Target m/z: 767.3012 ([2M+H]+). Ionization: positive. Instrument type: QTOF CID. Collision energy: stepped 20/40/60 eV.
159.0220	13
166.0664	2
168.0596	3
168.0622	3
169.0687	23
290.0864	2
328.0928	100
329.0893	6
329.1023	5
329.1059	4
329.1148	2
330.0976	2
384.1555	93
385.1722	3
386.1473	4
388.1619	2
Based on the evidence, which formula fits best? C18H23F2N3O2S. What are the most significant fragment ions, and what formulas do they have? 384.1555 C18H24F2N3O2S+, 328.0928 C14H16F2N3O2S+, 159.0220 C5H7N2O2S+. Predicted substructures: aniline nitrogen; sulfonamide; benzene ring; pyrazole; aryl fluoride. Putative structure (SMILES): Cc1nn(C(C)(C)C)c(C)c1S(=O)(=O)N1CCCc2ccc(F)c(F)c21. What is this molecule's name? 1-[(1-tert-butyl-3,5-dimethyl-1H-pyrazol-4-yl)sulfonyl]-7,8-difluoro-1,2,3,4-tetrahydroquinoline.
